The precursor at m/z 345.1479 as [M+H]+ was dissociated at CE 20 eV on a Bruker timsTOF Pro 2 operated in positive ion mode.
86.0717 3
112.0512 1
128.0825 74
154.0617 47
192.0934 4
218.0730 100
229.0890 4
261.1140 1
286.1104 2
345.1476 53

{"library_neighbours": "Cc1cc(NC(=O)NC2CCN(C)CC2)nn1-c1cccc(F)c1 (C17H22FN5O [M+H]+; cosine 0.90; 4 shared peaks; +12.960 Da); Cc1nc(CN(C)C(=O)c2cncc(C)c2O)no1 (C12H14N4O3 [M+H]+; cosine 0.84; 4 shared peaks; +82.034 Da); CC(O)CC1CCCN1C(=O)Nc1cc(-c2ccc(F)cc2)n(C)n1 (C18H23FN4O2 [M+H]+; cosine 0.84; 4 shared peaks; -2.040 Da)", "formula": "C16H17FN6O2", "groups": "urea, benzene ring, pyrazole, aryl fluoride", "smiles": "Cc1nc(CN(C)C(=O)Nc2cc(C)n(-c3cccc(F)c3)n2)no1"}
